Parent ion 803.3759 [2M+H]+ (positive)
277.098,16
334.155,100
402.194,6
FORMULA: C23H23N5O2
PRECURSOR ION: C46H47N10O4+
SMILES: COc1ccc(-c2nn(-c3ccccc3)cc2C(=O)NCCCn2ccnc2)cc1
INSTRUMENT: Bruker timsTOF Pro 2
COLLISION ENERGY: 60 eV
CCS: 280.7
